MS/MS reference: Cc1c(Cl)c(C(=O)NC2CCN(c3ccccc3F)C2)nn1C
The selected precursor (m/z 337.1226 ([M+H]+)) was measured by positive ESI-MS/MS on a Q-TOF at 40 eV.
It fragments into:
# s (30-100%)
157.017 [C6H6ClN2O+], 164.088 [C10H11FN+]
# m (5-30%)
122.041 [C7H5FN+], 124.057 [C7H7FN+], 162.072 [C10H9FN+]
